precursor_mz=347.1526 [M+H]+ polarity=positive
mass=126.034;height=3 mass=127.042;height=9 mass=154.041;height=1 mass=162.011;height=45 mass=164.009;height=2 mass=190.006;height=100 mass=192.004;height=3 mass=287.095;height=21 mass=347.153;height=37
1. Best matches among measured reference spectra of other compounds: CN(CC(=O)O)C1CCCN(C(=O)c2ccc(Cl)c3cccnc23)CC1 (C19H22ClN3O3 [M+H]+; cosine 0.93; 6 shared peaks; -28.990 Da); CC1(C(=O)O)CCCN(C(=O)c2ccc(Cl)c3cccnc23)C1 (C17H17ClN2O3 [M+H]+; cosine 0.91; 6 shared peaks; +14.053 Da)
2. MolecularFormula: C19H23ClN2O2
3. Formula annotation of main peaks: 287.095 C16H16ClN2O+; 190.006 C10H5ClNO+; 162.011 C9H5ClN+; 127.042 C9H5N+; 126.034 C9H4N+
4. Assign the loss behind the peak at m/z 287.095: C3H8O
5. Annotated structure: CCCOC1CCCN(C(=O)c2cc(Cl)cc3cccnc23)CC1
6. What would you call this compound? 6-chloro-8-(4-propoxyazepane-1-carbonyl)quinoline
7. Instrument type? Bruker timsTOF Pro 2
8. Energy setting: stepped 20/40/60 eV
9. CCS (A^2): 178.7
